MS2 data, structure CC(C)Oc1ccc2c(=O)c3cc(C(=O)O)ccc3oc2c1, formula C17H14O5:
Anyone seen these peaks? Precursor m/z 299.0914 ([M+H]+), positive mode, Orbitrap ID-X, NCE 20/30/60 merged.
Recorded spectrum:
# Small, <5%
128.062 157.065 155.049 183.044 [C12H7O2+]
# Medium, 5-30%
299.092 [C17H15O5+] 185.060 [C12H9O2+] 139.054 211.039 [C13H7O3+] 239.034 [C14H7O4+] 129.070
# Large, >30%
257.045 [C14H9O5+] 213.055 [C13H9O3+]
